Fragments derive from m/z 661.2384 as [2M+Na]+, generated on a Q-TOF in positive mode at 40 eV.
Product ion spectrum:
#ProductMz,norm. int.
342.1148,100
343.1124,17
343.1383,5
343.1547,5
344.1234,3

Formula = C17H21NO3S
